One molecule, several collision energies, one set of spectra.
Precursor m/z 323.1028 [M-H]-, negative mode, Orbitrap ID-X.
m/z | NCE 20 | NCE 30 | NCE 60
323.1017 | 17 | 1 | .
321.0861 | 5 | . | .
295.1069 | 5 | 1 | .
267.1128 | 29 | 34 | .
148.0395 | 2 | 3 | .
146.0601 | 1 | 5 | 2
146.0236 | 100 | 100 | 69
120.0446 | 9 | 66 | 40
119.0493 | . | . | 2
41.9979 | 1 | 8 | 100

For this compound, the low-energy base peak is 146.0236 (C8H4NO2-) and the high-energy base peak is 41.9979 (CNO-).
Fragments	267.1128 C16H15N2O2-, 146.0236 C8H4NO2-, 120.0446 C7H6NO-, 41.9979 CNO-
Formula	C18H16N2O4
Smiles	C(CN1C(=O)c2ccccc2C1O)N1C(=O)c2ccccc2C1O
